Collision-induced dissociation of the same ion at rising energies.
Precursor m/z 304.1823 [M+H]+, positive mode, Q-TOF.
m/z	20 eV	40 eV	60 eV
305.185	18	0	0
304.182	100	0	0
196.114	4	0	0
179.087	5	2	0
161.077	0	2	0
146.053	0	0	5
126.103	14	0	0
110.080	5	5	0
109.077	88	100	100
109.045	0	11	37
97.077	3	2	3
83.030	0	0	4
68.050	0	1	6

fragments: 126.103 C6H12N3+; 109.045 C7H6F+
formula: C17H22FN3O
smiles: Cc1nc(CNC(=O)CC(C)Cc2cccc(F)c2)[nH]c1C
